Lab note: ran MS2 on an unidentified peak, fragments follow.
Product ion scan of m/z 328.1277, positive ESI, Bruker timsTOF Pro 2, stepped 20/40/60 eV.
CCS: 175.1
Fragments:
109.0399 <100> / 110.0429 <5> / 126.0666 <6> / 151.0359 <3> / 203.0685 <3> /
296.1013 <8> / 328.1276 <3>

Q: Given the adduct [M+H]+, what is the neutral mass? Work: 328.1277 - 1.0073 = 327.1204 Da.
Formula: C15H16F3N3O2, +2.9 ppm, RDBE 8 (one of 52 candidates at 10 ppm).
Consistent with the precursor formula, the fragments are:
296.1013 C14H13F3N3O+, loss of methanol (CH4O)
126.0666 C5H8N3O+, loss of C10H9F3O
109.0399 C5H5N2O+, loss of C10H12F3NO
Product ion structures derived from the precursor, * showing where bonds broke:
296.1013 *CC(NC(=O)c1cnn(C)c1)c1cccc(C(F)(F)F)c1
126.0666 *NC(=O)c1cnn(C)c1
109.0399 *C(=O)c1cnn(C)c1
Match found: C15H16F3N3O2 / COCC(NC(=O)c1cnn(C)c1)c1cccc(C(F)(F)F)c1
